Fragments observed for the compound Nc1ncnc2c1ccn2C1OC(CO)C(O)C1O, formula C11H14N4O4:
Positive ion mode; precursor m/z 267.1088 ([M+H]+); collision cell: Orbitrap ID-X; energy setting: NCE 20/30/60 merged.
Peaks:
s, above 30% of base peak: 135.066 | m, 5-30%: 118.040 / 267.109 | w, below 5%: 136.050
